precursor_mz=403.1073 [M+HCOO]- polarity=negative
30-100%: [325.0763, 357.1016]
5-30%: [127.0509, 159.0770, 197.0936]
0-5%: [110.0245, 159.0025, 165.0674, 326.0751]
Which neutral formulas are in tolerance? C12H18F4N4O2S (+1.2 ppm), C16H20ClFN2O4 (-1.3 ppm), C17H18N4O3S (-2.4 ppm); 105 CHNOPSFCl formulas within 10 ppm. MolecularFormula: C16H20ClFN2O4. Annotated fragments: 357.1016 C16H19ClFN2O4-, 325.0763 C15H15ClFN2O3-, 197.0936 C9H13N2O3-, 159.0770 C6H11N2O3-, 127.0509 C5H7N2O2-. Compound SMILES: COC(=O)CNC(=O)C(C)NC1CCOC1c1ccc(Cl)c(F)c1. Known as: rac-methyl 2-(2-{[(2R,3S)-2-(4-chloro-3-fluorophenyl)oxolan-3-yl]amino}propanamido)acetate. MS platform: Bruker timsTOF Pro 2. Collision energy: 20 eV. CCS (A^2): 187.1.
